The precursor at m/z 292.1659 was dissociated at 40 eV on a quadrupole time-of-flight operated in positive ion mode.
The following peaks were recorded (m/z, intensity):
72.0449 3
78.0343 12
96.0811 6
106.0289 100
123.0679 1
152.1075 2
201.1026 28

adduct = [M+H]+
formula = C15H21N3O3
smiles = N#Cc1ccc(CN2CCCC(O)(CC(=O)N(C)C)C2)o1
name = 2-{1-[(5-cyanofuran-2-yl)methyl]-3-hydroxypiperidin-3-yl}-N,N-dimethylacetamide
